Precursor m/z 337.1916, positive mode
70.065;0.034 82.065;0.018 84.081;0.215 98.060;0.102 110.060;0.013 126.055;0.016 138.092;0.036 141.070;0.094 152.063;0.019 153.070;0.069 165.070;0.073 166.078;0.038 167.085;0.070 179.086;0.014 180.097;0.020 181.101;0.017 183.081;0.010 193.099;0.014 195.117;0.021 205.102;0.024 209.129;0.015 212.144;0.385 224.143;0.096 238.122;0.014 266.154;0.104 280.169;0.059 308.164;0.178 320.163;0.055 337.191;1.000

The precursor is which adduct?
[M+H]+
How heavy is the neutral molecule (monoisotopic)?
336.1838
Which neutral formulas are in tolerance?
C13H26ClFN6O (+0.8 ppm), C21H24N2O2 (+1.6 ppm), C13H25F5N2O2 (+2.1 ppm), C18H28N2O2S (-8.4 ppm); 31 CHNOPSFCl formulas within 10 ppm
Composition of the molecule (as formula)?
C21H24N2O2
Report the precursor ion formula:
C21H25N2O2+
Structure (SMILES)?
O=C1CCC(C(=O)N2CCC(c3cccc4ccccc34)CC2)CN1
Instrument:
Bruker timsTOF Pro 2
CE:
20/40/60 eV combined
CCS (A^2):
191.5
